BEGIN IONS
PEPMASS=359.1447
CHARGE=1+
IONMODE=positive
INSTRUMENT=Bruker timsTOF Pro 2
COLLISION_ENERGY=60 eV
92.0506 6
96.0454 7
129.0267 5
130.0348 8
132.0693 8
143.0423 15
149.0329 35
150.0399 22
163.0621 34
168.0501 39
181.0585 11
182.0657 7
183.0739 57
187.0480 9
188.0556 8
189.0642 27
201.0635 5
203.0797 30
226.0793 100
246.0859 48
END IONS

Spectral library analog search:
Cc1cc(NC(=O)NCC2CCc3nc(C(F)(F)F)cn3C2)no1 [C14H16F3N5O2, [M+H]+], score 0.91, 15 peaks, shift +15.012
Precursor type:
[M+H]+
Mass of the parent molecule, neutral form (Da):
358.1365
Molecular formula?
C14H17F3N6O2
Label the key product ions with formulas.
246.0859 C10H11F3N3O+; 203.0797 C9H10F3N2+; 149.0329 C5H4F3N2+
Product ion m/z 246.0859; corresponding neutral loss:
C4H7N3O
SMILES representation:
Cc1nc(CNC(=O)NCC2CCc3nc(C(F)(F)F)cn3C2)no1
